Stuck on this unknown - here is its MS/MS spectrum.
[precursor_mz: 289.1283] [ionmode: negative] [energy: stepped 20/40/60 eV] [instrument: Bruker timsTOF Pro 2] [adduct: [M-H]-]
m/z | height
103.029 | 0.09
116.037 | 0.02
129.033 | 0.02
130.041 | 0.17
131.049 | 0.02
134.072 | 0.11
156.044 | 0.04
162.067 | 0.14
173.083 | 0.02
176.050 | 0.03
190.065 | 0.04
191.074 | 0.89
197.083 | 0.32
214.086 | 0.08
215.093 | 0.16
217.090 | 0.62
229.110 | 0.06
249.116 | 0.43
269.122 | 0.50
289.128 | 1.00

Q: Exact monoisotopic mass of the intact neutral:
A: 290.1354
Q: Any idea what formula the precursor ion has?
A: C12H16F3N4O-
Q: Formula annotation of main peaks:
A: 269.122 C12H15F2N4O-; 249.116 C12H14FN4O-; 217.090 C11H10FN4-; 191.074 C9H8FN4-; 162.067 C8H8N3O-; 134.072 C7H8N3-; 130.041 C7H4N3-; 103.029 C6H3N2-
Q: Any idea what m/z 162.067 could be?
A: C8H8N3O-
Q: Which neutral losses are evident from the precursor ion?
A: FH (hydrogen fluoride) to 269.122
Q: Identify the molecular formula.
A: C12H17F3N4O
Q: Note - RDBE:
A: 5
Q: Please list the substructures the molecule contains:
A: methoxy; tertiary amine; pyrrolidine; trifluoromethyl
Q: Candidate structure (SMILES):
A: COC1CC(c2nc(C3CC3)n[nH]2)N(CC(F)(F)F)C1
